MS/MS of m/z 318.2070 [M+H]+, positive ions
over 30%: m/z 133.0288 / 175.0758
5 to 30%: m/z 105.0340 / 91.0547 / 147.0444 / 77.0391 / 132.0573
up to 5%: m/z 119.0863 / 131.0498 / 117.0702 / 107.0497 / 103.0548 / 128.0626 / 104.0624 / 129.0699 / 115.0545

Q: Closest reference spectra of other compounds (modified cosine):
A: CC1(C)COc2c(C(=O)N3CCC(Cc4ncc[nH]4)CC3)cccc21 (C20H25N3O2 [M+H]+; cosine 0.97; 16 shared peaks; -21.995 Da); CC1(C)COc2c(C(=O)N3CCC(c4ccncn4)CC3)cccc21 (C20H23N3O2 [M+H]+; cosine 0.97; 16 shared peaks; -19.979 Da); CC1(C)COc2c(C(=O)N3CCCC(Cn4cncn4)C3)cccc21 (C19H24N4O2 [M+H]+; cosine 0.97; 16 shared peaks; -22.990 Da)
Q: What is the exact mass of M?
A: 317.1991
Q: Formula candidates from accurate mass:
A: C19H27NO3 (+2.0 ppm), C14H28ClN5O (+4.7 ppm), C13H28N5O2P (+5.2 ppm), C14H27F4NO2 (+6.1 ppm), C12H24FN7O2 (+6.8 ppm); 13 CHNOPSFCl formulas within 10 ppm
Q: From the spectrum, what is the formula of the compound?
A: C19H27NO3
Q: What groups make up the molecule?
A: amide; alcohol; benzene ring; piperidine
Q: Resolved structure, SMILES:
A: CCCC1(O)CCN(C(=O)c2cccc3c2OCC3(C)C)CC1
Q: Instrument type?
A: Bruker timsTOF Pro 2
Q: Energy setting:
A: 60 eV
Q: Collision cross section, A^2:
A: 179.7
